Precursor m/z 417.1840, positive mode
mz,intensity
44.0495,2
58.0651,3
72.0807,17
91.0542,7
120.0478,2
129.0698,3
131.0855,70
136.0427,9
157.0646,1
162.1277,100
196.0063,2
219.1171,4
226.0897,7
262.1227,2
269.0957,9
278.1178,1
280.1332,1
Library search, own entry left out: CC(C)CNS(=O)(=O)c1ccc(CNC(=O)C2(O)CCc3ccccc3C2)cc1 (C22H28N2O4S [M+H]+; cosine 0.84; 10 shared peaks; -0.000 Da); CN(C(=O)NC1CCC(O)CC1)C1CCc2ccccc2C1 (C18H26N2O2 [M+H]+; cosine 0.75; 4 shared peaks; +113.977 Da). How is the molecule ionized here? [M+H]+. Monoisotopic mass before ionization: 416.1770. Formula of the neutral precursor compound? C22H28N2O4S. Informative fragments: 91.0542 = benzyl/tropylium. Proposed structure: CCN(CC)S(=O)(=O)c1ccc(CNC(=O)C2(O)CCc3ccccc3C2)cc1. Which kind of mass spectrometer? Orbitrap ID-X. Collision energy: 30% (normalized).
